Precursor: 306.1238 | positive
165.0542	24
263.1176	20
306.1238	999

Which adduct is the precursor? [M+H]+. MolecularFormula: C18H15N3O2. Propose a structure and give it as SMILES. COc1ccc(-c2ccnc(-c3ccc(C(N)=O)cc3)n2)cc1. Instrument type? Orbitrap ID-X. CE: NCE 20%.
